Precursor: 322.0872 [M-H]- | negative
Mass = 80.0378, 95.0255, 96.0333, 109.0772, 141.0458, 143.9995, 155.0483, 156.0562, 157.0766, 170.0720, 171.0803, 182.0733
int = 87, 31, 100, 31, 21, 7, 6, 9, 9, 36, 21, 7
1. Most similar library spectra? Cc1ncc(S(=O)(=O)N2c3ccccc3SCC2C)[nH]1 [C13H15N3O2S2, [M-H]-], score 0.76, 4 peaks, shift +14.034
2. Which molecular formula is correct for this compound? C14H17N3O4S
3. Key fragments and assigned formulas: 143.9995 C4H4N2O2S-, 109.0772 C6H9N2-, 80.0378 C4H4N2-
4. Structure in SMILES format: CCn1cc(S(=O)(=O)N(C)c2ccccc2C(=O)O)nc1C
5. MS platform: Bruker timsTOF Pro 2
6. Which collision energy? 60 eV
7. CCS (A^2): 169.9
